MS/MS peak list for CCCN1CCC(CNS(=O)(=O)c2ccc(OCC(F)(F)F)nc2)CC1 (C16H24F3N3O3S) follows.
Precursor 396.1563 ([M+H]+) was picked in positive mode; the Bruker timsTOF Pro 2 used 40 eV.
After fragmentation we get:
major, 30-100%: 140.1442 [C9H18N+], 396.1578 [C16H25F3N3O3S+]. moderate, 5-30%: 86.0974 [C5H12N+], 98.0971 [C6H12N+], 110.0972 [C7H12N+], 127.1238 [C7H15N2+], 239.9948 [C7H5F3NO3S+]. minor, 0-5%: 96.0815 [C6H10N+], 138.1285 [C9H16N+], 176.0332, 204.0387, 354.1113 [C13H19F3N3O3S+], 394.1409.
